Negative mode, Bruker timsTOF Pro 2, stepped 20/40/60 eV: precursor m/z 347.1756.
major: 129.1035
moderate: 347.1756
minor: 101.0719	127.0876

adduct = [M-H]-
candidate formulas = C14H28N4O4S (-0.7 ppm), C17H27F3N2S (-5.3 ppm), C10H21F5N8 (+5.6 ppm); 39 CHNOPSFCl formulas within 10 ppm
formula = C14H28N4O4S
groups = amide, sulfonamide, urea, piperidine
smiles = CCNC(=O)CN(CC)C(=O)NCC1CCN(S(C)(=O)=O)CC1
name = N-ethyl-2-[ethyl({[(1-methanesulfonylpiperidin-4-yl)methyl]carbamoyl})amino]acetamide
